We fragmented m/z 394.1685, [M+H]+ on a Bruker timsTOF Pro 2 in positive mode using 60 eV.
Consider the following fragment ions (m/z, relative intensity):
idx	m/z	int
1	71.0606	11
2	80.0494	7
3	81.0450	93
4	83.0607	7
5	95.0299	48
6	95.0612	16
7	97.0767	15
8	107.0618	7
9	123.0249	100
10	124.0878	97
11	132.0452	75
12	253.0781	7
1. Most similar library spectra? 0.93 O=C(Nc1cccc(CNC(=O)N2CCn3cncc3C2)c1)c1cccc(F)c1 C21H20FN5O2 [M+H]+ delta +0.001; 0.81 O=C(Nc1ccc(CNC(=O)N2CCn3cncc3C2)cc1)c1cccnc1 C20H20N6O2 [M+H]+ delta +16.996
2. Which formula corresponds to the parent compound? C21H20FN5O2
3. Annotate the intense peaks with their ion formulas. 123.0249 C7H4FO+, 97.0767 C5H9N2+, 95.0299 C6H4F+, 81.0450 C4H5N2+, 71.0606 C3H7N2+
4. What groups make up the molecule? amide; urea; benzene ring; imidazole; aryl fluoride
5. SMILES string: O=C(Nc1cccc(CNC(=O)N2CCn3cncc3C2)c1)c1ccc(F)cc1
6. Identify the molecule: N-{[3-(4-fluorobenzamido)phenyl]methyl}-5H,6H,7H,8H-imidazo[1,5-a]pyrazine-7-carboxamide
